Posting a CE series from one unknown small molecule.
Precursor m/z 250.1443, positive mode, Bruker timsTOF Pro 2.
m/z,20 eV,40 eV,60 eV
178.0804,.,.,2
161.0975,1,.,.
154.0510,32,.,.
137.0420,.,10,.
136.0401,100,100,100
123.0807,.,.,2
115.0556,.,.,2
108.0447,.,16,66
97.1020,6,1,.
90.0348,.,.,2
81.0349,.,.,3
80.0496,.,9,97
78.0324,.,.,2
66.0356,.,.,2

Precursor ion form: [M+H]+. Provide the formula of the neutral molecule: C14H19NO3. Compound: cyclohexylmethyl 6-methyl-2-oxo-1,2-dihydropyridine-3-carboxylate. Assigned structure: Cc1ccc(C(=O)OCC2CCCCC2)c(=O)[nH]1.
